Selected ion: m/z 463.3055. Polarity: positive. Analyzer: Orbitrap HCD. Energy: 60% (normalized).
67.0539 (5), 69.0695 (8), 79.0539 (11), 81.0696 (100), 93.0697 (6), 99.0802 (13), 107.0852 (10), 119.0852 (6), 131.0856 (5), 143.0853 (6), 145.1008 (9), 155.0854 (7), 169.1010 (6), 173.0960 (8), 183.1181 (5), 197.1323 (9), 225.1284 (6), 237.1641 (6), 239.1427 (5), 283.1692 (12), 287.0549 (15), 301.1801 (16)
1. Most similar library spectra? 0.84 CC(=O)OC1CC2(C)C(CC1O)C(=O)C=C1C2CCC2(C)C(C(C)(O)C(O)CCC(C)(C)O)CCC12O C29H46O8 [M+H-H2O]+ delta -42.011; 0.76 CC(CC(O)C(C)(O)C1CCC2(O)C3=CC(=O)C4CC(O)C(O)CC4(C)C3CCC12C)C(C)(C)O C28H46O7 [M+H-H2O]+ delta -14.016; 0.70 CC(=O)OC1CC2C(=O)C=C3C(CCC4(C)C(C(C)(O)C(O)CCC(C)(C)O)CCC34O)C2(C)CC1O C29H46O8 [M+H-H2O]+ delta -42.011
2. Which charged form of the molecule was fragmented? [M+H-H2O]+
3. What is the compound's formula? C27H44O7
4. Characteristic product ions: 69.0695 = prenyl cation
5. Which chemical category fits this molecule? Bile acids, alcohols and derivatives
6. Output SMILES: CC(C)(O)CCC(O)C(C)(O)C1CCC2(O)C3=CC(=O)C4CC(O)C(O)CC4(C)C3CCC12C
7. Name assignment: 20-HYDROXYECDYSONE
8. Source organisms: Rhaponticum carthamoides, Ajuga reptans, Rhaponticum integrifolium, Spinacia oleracea and others
